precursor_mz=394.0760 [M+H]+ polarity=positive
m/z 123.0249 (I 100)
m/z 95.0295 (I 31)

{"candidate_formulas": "C21H13ClFN3O2 (+1.8 ppm), C13H26Cl2NO4PS (-2.5 ppm), C11H16F4N3O6P (-6.5 ppm); 178 CHNOPSFCl formulas within 10 ppm", "formula": "C21H13ClFN3O2", "fragments": "123.0249 C7H4FO+, 95.0295 C6H4F+", "smiles": "O=C(Nc1ccc(Cl)cc1-c1nc2ccccc2nc1O)c1cccc(F)c1", "instrument": "Bruker timsTOF Pro 2", "collision_energy": "40 eV", "ccs": "190.3"}
